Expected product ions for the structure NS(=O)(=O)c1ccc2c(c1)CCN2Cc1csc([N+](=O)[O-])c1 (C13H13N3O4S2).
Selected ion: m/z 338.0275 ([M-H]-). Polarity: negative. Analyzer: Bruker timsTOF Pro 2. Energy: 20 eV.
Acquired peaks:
major, > 30 %: 338.028; 291.028; 196.032; 195.023
CCS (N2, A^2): 185.3
